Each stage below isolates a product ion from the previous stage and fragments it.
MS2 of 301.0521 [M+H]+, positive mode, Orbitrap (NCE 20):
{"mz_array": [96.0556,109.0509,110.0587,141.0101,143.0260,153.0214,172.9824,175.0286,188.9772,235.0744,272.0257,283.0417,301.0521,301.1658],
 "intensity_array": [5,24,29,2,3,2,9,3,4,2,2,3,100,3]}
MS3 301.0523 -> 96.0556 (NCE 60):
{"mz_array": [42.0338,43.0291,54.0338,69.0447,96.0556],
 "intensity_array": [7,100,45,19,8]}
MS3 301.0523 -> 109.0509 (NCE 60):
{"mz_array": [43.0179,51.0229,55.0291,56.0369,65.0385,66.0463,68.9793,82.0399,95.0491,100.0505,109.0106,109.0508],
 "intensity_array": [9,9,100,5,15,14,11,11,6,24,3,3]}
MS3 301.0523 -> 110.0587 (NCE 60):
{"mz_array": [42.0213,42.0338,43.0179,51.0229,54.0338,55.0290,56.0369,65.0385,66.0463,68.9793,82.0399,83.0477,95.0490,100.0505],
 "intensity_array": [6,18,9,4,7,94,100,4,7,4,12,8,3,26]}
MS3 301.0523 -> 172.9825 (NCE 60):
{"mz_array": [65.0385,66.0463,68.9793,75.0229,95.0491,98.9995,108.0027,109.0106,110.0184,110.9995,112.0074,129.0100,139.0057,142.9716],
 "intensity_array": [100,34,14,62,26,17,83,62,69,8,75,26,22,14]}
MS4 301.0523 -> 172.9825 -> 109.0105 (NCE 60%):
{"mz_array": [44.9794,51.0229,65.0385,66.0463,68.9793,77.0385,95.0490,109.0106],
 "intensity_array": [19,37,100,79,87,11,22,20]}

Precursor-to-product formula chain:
C11H14ClN4O2S+ -(C7H8ClNO2S)-> C4H6N3+
C11H14ClN4O2S+ -(C7H9ClO2S)-> C4H5N4+
C11H14ClN4O2S+ -(C7H8ClO2S)-> C4H6N4+
C11H14ClN4O2S+ -(C4H8N4O)-> C7H6ClOS+ -(CHClO)-> C6H5S+
formula	C11H13ClN4O2S
smiles	Cc1ccc(Cl)cc1S(=O)(=O)NCCc1ncn[nH]1
